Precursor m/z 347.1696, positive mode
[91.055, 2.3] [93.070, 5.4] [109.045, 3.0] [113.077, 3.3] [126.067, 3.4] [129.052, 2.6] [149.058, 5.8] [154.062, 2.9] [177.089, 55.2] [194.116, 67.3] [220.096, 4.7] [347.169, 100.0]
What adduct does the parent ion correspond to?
[M+H]+
Candidate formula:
C15H21F3N4O2
Calc. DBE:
6
Any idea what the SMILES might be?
COc1nn(C)cc1NC(=O)N1C2CCC1CC(CC(F)(F)F)C2
Instrument:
Bruker timsTOF Pro 2
Energy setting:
20/40/60 eV combined
CCS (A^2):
178.8
